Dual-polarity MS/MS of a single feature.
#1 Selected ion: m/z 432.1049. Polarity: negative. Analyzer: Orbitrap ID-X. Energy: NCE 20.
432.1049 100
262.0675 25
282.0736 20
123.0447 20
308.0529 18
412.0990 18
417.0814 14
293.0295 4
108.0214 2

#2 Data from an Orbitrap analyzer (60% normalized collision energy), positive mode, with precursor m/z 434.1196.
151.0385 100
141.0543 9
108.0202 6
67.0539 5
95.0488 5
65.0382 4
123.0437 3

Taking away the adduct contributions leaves 433.1122 from 432.1049 as [M-H]-; 433.1123 from 434.1196 as [M+H]+.
FORMULA: C22H18F3NO5
FRAGMENTS: from the [M-H]- precursor, 417.0814 C21H14F3NO5-, 412.0990 C22H16F2NO5-, 123.0447 C7H7O2-
SMILES: COc1cccc(Oc2ccc(C(F)(F)F)cc2NC(=O)c2ccc(O)c(OC)c2)c1
